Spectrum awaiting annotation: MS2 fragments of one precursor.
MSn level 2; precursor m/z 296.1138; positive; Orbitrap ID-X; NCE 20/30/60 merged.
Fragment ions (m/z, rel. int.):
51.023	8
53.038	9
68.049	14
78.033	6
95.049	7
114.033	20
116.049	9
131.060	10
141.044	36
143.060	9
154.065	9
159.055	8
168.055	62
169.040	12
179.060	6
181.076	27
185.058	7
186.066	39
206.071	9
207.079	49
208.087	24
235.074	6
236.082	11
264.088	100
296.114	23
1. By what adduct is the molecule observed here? [M+H]+
2. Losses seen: CH4O (methanol) to 264.088
3. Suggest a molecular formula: C15H13N5O2
4. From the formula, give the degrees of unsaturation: 12
5. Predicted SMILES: COCC#CCn1cnc2c(nnn2-c2ccccc2)c1=O
